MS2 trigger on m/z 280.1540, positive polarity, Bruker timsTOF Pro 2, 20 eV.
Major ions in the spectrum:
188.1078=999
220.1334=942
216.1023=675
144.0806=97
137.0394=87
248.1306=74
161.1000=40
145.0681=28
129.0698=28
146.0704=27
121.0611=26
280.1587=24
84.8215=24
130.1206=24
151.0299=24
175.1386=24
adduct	[M+H]+
formula	C15H21NO4
smiles	COC(OC)C(=O)N1CCOC(C)(c2ccccc2)C1
